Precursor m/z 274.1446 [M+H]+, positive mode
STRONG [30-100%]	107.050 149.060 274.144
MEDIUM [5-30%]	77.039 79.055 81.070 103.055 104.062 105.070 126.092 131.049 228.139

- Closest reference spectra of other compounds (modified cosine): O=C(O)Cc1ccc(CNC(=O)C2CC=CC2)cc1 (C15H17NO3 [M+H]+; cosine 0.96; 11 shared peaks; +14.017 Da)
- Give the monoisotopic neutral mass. 273.1365
- Which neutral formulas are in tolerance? C9H19N7OS (+0.5 ppm), C13H20FNO4 (-1.1 ppm), C16H19NO3 (+3.0 ppm), C9H16FN7O2 (+8.7 ppm), C13H23NO3S (-9.3 ppm); 14 CHNOPSFCl formulas within 10 ppm
- Formula: C16H19NO3
- Looking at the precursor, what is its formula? C16H20NO3+
- What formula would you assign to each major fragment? 228.139 C15H18NO+; 149.060 C9H9O2+; 126.092 C7H12NO+; 107.050 C7H7O+; 105.070 C8H9+; 103.055 C8H7+; 79.055 C6H7+; 77.039 C6H5+
- Are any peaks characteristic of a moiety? 77.039 = phenyl
- Rings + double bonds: 8
- Library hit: 2-(4-{[(cyclohex-3-en-1-yl)formamido]methyl}phenyl)acetic acid
- Proposed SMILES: O=C(O)Cc1ccc(CNC(=O)C2CC=CCC2)cc1
- MS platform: Bruker timsTOF Pro 2
- CE: 20/40/60 eV combined
- CCS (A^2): 170.5
